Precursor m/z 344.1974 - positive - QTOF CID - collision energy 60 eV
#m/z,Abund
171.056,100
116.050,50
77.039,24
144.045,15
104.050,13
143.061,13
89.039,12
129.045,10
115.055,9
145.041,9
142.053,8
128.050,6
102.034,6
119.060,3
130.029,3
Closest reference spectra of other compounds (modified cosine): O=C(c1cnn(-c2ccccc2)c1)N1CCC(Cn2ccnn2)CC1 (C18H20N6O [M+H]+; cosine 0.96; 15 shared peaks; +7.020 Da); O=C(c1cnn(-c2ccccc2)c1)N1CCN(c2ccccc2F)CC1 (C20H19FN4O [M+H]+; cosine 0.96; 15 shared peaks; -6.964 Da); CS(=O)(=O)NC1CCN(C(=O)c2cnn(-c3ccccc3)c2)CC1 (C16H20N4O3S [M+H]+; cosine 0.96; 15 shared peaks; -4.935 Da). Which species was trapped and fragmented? [M+H]+. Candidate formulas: C12H25N9OS (-0.4 ppm), C19H25N3O3 (+1.5 ppm), C13H30ClN3O5 (+7.9 ppm), C12H30N3O6P (+8.5 ppm); 39 CHNOPSFCl formulas within 10 ppm. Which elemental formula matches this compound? C19H25N3O3. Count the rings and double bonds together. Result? 9. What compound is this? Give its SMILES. CC(OC(=O)c1cnn(-c2ccccc2)c1)C(=O)N(C(C)C)C(C)C.
